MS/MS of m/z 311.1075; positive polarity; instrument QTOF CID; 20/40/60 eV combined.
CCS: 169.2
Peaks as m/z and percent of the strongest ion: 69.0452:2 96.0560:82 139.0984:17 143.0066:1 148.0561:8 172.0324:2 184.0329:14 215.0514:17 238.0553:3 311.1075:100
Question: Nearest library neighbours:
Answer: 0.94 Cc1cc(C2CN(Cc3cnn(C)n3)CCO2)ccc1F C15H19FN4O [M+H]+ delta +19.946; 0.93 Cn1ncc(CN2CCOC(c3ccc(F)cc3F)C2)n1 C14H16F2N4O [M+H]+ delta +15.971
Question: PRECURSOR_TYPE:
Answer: [M+H]+
Question: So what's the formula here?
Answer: C14H16ClFN4O
Question: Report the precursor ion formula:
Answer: C14H17ClFN4O+
Question: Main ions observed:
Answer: 184.0329 C9H8ClFN+, 148.0561 C9H7FN+, 96.0560 C4H6N3+
Question: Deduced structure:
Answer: Cn1ncc(CN2CCOC(c3ccc(F)cc3Cl)C2)n1
Question: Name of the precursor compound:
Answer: 2-(2-chloro-4-fluorophenyl)-4-[(2-methyl-2H-1,2,3-triazol-4-yl)methyl]morpholine
